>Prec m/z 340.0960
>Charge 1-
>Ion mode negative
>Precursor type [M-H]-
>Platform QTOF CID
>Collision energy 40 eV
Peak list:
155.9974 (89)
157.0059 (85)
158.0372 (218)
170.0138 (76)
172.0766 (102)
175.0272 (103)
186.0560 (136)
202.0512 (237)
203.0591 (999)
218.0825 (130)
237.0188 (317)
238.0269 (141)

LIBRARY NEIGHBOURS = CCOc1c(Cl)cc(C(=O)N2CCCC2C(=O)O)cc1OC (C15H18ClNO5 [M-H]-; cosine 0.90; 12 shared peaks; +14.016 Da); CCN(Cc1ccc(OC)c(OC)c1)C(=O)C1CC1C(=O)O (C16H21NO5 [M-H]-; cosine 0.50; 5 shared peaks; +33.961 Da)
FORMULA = C16H20ClNO5
GROUPS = carboxylic acid; amide; methoxy; benzene ring; pyrrolidine; aryl chloride
SMILES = CCCOc1c(Cl)cc(C(=O)N2CCCC2C(=O)O)cc1OC
